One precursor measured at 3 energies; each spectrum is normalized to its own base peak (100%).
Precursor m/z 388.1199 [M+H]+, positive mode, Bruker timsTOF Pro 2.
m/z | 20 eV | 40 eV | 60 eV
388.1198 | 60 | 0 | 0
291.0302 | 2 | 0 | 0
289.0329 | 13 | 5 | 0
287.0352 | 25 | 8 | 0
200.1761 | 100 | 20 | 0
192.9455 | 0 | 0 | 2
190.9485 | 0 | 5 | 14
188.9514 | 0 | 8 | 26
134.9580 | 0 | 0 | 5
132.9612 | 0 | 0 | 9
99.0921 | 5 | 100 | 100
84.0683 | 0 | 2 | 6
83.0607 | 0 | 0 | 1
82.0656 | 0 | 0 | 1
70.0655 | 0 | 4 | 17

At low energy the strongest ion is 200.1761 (C10H22N3O+), but at high energy 99.0921 (C5H11N2+) outgrows it.
1. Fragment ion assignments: 287.0352 C12H13Cl2N2O2+; 200.1761 C10H22N3O+; 188.9514 C7H3Cl2O2+; 99.0921 C5H11N2+; 70.0655 C4H8N+
2. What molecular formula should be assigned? C17H23Cl2N3O3
3. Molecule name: N-(butan-2-yl)-2-[4-(2,4-dichloro-6-hydroxybenzoyl)piperazin-1-yl]acetamide
4. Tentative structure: C(C(=O)NC(C)CC)N1CCN(C(=O)c2c(O)cc(Cl)cc2Cl)CC1
